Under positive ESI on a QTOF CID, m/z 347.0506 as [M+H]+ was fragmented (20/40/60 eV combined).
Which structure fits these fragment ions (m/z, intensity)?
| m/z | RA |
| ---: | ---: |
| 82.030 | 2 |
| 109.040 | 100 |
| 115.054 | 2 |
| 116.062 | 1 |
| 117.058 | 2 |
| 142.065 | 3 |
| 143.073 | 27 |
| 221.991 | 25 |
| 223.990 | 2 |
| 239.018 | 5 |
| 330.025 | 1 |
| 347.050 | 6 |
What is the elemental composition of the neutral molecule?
C15H15BrN4O
Q: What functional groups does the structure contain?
amide; benzene ring; indole; pyrazole; aryl bromide
Canonical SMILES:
Cc1[nH]ncc1C(=O)NCCc1c[nH]c2ccc(Br)cc12
